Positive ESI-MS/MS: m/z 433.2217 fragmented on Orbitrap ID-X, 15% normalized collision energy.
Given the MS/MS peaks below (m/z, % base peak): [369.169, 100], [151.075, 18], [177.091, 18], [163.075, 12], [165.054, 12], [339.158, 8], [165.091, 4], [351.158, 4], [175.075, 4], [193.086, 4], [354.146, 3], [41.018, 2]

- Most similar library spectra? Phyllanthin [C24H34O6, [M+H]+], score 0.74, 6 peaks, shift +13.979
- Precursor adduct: [M+H]+
- Suggest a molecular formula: C24H32O7
- Looking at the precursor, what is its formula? C24H33O7+
- Which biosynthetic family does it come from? Shikimates and Phenylpropanoids > Lignans > Dibenzylbutane lignans
- Annotated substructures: methoxy, benzene ring
- SMILES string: COCC(Cc1ccc(OC)c(OC)c1)C(COC)Cc1cc(OC)c2c(c1)OCO2
- Compound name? Niranthin
- Exam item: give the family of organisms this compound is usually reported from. Phyllanthaceae
